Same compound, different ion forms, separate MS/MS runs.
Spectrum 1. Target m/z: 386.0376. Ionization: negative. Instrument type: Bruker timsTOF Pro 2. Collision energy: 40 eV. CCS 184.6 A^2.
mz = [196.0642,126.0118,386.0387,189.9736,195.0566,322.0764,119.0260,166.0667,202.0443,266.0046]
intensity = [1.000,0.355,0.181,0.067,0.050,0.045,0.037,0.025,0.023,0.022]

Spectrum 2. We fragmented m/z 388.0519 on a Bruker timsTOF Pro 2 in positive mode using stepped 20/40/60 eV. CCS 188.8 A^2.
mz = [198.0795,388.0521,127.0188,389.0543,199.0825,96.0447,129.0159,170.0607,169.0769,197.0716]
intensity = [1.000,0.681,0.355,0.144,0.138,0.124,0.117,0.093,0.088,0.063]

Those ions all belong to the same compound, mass 387.0449 from 386.0376 as [M-H]-; 387.0446 from 388.0519 as [M+H]+.
FORMULA: C18H14ClN3O3S
FRAGMENTS: from the [M-H]- precursor, 195.0566 C12H7N2O-, 189.9736 C6H5ClNO2S-, 126.0118 C6H5ClN-, 119.0260 C6H3N2O-
SMILES: C(=O)(Nc1cccnc1)c1cccc(S(=O)(=O)Nc2cccc(Cl)c2)c1
